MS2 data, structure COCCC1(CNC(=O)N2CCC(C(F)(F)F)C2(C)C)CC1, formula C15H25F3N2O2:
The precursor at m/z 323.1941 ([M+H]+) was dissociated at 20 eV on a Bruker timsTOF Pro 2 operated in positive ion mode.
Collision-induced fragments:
0-5%: 81.071 [C6H9+]	95.086 [C7H11+]	98.097 [C6H12N+] | 5-30%: 113.097 [C7H13O+]	168.100 [C7H13F3N+]	211.106 [C8H14F3N2O+]	291.169 [C14H22F3N2O+] | 30-100%: 152.069 [C6H9F3N+]	194.079 [C8H11F3NO+]	323.195 [C15H26F3N2O2+]
CCS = 170.3
